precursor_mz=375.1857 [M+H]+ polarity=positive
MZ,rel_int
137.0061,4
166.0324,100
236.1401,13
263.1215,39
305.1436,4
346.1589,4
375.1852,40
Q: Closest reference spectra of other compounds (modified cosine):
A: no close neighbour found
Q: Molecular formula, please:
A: C19H26N4O2S
Q: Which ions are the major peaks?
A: 305.1436 C15H21N4OS+, 263.1215 C14H19N2OS+, 236.1401 C12H18N3O2+, 166.0324 C8H8NOS+, 137.0061 C7H5OS+
Q: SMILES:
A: CC(C)c1nc(C2CCCCCN2C(=O)c2cc3c(s2)CCNC3)no1
Q: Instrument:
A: Bruker timsTOF Pro 2
Q: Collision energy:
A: 20 eV
Q: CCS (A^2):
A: 191.1
